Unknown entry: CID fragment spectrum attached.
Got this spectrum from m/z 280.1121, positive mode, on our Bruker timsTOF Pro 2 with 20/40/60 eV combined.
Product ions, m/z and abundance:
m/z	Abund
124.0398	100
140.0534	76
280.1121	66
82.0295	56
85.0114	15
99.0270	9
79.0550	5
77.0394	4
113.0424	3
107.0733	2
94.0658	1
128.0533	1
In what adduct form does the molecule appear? [M+H]+. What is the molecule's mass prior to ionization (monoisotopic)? 279.1041. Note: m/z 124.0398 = C6H6NO2+. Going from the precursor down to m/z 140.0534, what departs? C6H8N2O2. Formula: C13H17N3O2S. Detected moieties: amide, thiazole. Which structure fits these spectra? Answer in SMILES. Cc1noc(C)c1C(=O)NCc1nc(C(C)C)cs1.
